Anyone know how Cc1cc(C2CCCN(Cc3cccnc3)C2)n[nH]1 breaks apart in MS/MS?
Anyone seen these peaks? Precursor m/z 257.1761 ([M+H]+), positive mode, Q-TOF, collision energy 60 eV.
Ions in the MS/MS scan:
65.0388=29
77.0387=14
92.0499=100
93.0576=39
94.0658=48
95.0605=27
109.0764=31
133.0760=14
CCS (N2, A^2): 164.8
